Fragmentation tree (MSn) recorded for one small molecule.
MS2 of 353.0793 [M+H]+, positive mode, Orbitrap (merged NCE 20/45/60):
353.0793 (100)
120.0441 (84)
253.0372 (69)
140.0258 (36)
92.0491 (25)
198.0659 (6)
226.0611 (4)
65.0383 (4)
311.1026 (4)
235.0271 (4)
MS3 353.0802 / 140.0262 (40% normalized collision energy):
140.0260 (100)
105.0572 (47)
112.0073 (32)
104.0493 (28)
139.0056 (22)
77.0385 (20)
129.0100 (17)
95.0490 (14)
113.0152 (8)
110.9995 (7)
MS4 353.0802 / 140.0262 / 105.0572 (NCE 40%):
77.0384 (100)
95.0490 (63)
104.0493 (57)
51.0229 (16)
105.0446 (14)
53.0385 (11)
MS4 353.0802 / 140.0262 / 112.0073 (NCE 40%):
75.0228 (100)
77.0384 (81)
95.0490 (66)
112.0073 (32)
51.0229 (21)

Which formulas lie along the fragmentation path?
C18H14ClN4O2+, minus C11H7N3O2 gives C7H7ClN+, minus Cl gives C7H7N+
C18H14ClN4O2+, minus C11H7N3O2 gives C7H7ClN+, minus CH2N gives C6H5Cl+
Formula	C18H13ClN4O2
Smiles	NC1=C(c2nc(=O)c3ccccc3[nH]2)C(=O)CN1c1ccc(Cl)cc1
